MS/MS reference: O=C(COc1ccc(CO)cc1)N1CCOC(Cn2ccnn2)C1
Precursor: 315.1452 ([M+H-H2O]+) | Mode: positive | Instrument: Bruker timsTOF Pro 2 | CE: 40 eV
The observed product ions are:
M/Z | intensity
70.066 | 6
80.050 | 9
82.029 | 5
82.040 | 41
82.066 | 16
84.045 | 11
98.061 | 31
99.068 | 39
100.076 | 80
109.052 | 24
110.061 | 6
112.077 | 39
125.072 | 8
140.072 | 7
153.078 | 100
154.062 | 23
160.076 | 7
179.093 | 46
181.106 | 21
209.103 | 43
CCS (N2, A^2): 162.3
